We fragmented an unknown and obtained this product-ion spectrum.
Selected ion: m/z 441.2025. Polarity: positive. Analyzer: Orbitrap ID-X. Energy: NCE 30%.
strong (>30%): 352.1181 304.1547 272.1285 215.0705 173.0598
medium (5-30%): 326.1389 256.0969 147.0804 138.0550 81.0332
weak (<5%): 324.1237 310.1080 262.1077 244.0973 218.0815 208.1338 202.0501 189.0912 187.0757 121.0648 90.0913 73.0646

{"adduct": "[M+H]+", "formula": "C24H28N2O6", "groups": "amide; lactam; methoxy; benzene ring", "smiles": "COCCCNC(=O)C1CCC(=O)N(c2ccc3c(c2)OCO3)C1c1ccc(OC)cc1", "name": "1-(2H-1,3-BENZODIOXOL-5-YL)-2-(4-METHOXYPHENYL)-N-(3-METHOXYPROPYL)-6-OXOPIPERIDINE-3-CARBOXAMIDE"}
